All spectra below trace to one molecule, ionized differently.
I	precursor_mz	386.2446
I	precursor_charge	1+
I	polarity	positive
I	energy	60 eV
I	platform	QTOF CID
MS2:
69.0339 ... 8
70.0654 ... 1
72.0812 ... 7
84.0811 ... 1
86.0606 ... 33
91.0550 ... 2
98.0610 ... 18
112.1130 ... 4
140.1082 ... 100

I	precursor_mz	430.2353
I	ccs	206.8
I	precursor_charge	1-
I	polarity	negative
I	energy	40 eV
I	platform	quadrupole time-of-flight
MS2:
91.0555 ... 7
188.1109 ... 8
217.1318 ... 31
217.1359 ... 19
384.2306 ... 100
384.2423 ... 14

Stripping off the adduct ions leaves 385.2373 from 386.2446 as [M+H]+; 385.2371 from 430.2353 as [M+HCOO]-.
What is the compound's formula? C22H31N3O3
Which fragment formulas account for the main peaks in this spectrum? from the [M+HCOO]- precursor, 384.2306 C22H30N3O3-; 217.1359 C13H17N2O-; 91.0555 C7H7-
Structural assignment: Cc1ccccc1C(=O)NC1CCN(C(=O)C(C(C)C)N2CCCC2=O)CC1
